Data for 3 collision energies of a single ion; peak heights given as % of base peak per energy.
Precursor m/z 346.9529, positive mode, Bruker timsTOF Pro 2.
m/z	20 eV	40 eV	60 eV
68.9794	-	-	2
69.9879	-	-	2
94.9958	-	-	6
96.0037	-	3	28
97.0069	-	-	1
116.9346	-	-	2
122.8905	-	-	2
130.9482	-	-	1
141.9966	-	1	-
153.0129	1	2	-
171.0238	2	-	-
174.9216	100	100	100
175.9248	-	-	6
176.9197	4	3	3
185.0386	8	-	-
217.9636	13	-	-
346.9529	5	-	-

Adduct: [M+H]+
Fragments: 217.9636 C7H9BrNS+, 174.9216 C5H4BrS+, 96.0037 C5H4S+
Formula: C11H11BrN2O2S2
Smiles: C(=O)(O)c1csc(CN(C)Cc2cc(Br)cs2)n1
